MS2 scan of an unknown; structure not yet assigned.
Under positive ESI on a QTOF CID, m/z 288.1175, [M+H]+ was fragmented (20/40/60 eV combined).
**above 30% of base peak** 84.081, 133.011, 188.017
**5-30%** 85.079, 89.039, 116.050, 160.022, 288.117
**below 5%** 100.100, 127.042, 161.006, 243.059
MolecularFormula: C15H17N3OS
Annotation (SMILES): CN(C)C1CN(C(=O)c2ncsc2-c2ccccc2)C1
Annotated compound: N,N-dimethyl-1-(5-phenyl-1,3-thiazole-4-carbonyl)azetidin-3-amine
